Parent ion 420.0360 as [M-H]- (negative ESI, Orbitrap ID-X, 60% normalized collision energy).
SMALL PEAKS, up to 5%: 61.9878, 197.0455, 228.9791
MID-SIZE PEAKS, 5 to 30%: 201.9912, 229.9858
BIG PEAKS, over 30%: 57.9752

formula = C22H15NO4S2
rdbe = 16
smiles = O=C(O)c1ccc(-c2ccc(C=C3SC(=S)N(Cc4ccccc4)C3=O)o2)cc1
name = Leukadherin-1
